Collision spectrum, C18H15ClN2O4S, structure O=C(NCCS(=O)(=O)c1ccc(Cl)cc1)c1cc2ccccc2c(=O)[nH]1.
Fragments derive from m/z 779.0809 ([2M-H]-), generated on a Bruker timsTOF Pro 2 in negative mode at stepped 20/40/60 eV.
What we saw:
#mass;I(rel);assignment
144.047;12;C9H6NO-
174.963;28;C6H4ClO2S-
187.052;100;C10H7N2O2-
